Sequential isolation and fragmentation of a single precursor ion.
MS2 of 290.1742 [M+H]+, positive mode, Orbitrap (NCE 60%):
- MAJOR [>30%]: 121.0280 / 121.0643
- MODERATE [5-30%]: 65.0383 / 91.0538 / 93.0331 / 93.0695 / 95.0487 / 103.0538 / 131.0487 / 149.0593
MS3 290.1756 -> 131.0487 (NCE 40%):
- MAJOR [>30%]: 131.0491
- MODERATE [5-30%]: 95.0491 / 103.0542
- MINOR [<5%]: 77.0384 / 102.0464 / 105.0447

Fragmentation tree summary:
C17H24NO3+ -(C8H17NO2)-> C9H7O+
Q: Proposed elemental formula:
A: C17H23NO3
Q: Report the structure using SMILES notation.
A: CCOc1ccccc1C(=O)N1CCOC2CCCCC21
